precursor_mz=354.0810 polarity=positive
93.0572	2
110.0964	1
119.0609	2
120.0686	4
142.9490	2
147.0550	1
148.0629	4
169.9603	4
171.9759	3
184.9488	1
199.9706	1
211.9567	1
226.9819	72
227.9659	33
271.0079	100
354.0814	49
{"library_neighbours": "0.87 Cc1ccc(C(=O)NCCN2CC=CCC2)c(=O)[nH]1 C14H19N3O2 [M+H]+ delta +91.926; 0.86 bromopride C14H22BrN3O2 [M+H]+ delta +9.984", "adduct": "[M+H]+", "formula": "C15H20BrN3O2", "precursor_ion": "C15H21BrN3O2+", "smiles": "Cc1c(Br)cc(C(=O)NCCN2CC=CCC2)c(=O)n1C", "instrument": "Bruker timsTOF Pro 2", "collision_energy": "stepped 20/40/60 eV", "ccs": "175.2"}
